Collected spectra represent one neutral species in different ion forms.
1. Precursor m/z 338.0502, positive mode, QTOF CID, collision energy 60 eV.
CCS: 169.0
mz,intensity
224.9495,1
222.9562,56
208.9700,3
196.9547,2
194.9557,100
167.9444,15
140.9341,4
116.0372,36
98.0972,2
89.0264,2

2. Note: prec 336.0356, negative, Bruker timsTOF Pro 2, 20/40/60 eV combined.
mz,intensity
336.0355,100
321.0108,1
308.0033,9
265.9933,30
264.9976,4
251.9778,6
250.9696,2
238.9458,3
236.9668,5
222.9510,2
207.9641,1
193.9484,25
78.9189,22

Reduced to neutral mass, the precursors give 337.0429 from 338.0502 as [M+H]+, 337.0429 from 336.0356 as [M-H]-.
Empirical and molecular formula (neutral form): C14H16BrN3O2
Major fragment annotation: from the [M-H]- precursor, 308.0033 C12H11BrN3O2-; 265.9933 C10H9BrN3O-; 251.9778 C9H7BrN3O-; 193.9484 C7H3BrN2-; 78.9189 Br-
So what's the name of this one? 6-bromo-N-[(1-hydroxycyclobutyl)methyl]-N-methyl-1H-1,3-benzodiazole-4-carboxamide
Structure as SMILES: c1(Br)cc(C(=O)N(C)CC2(O)CCC2)c2nc[nH]c2c1
